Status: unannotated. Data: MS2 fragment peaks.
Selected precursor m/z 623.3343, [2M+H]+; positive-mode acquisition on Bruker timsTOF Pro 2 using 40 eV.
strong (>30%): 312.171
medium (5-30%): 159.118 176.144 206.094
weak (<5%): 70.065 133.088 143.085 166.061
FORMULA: C18H21N3O2
GROUPS: amide; benzene ring; pyrrolidine
SMILES: Cc1ccc(C2CCCN2C(=O)c2cc(C(N)=O)c[nH]2)cc1C
